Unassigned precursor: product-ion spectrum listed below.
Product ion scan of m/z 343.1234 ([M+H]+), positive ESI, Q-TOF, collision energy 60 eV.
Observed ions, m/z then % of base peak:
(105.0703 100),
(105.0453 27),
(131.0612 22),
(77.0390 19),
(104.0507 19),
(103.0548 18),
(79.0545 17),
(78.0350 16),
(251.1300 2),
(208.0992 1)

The [M+H]+ assignment implies a neutral mass of 343.1234 - 1.0073 = 342.1161 Da.
Neutral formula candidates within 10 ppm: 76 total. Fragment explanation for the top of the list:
C12H13F3N8O -0.9 ppm, 100%
C14H16F6N2O -1.6 ppm, 100%
C17H18N4O2S +3.1 ppm, 100%
C9H14F4N8O2 -4.3 ppm, 100%
C19H16F2N2O2 -5.4 ppm, 100%
The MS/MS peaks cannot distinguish C17H18N4O2S from C12H13F3N8O. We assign C17H18N4O2S (+3.1 ppm error, RDBE 11).
How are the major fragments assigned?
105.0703 C8H9+, loss of C9H10N4O2S
103.0548 C8H7+, loss of C9H12N4O2S
79.0545 C6H7+, loss of C11H12N4O2S
78.0350 C5H4N+, loss of C12H15N3O2S
77.0390 C6H5+, loss of C11H14N4O2S; phenyl
The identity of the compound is CCn1c(-c2ccccn2)nnc1S(=O)(=O)Cc1cccc(C)c1, formula C17H18N4O2S.
